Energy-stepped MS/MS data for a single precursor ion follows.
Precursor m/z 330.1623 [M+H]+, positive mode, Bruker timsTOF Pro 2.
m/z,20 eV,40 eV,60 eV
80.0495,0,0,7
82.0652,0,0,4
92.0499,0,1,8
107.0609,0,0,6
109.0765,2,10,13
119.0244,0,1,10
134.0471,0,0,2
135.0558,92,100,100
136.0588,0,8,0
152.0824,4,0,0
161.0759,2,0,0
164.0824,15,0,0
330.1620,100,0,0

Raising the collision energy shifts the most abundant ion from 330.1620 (C18H21FN3O2+) to 135.0558 (C7H7N2O+).
- Molecular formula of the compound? C18H20FN3O2
- Give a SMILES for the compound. Cc1ccc(NC(=O)NCC2CCOC2c2ccc(F)cc2)cn1
